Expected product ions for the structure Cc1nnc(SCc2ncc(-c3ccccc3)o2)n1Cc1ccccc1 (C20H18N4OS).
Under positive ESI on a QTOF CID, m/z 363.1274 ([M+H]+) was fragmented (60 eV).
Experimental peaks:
- Intense (over 30%): 103.0547
- Moderate (5 to 30%): 77.0386; 105.0339
Ion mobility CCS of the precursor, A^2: 190.4
